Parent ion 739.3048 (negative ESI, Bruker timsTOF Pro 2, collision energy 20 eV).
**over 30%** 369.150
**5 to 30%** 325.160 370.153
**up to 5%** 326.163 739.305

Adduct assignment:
[2M-H]-
Predicted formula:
C17H26N2O5S
Total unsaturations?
6
